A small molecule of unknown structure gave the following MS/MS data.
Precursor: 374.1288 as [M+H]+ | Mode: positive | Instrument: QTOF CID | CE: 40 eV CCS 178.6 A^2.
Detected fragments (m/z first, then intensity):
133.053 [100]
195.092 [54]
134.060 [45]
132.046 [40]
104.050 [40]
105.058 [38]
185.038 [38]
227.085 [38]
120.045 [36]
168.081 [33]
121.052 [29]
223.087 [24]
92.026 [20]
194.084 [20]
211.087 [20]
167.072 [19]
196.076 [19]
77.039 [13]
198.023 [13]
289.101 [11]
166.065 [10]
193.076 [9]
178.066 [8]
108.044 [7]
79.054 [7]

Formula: C17H19N5O3S
Smiles: CC(C)NS(=O)(=O)c1ccc(NC(=O)Cn2nnc3ccccc32)cc1
